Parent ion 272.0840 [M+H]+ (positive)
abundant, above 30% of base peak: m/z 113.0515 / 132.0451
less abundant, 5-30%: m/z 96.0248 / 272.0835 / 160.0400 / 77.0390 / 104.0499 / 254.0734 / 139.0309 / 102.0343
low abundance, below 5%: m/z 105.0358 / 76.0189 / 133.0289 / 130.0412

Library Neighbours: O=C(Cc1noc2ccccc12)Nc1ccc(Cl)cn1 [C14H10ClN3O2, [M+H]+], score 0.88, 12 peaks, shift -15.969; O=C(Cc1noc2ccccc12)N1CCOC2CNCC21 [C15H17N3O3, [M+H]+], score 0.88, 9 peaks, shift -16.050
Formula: C14H10FN3O2
Fragments: 160.0400 C9H6NO2+, 113.0515 C5H6FN2+, 96.0248 C5H3FN+
Smiles: O=C(Cc1noc2ccccc12)Nc1ccc(F)cn1
Instrument: Bruker timsTOF Pro 2
Collision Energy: stepped 20/40/60 eV
Ccs: 158.2
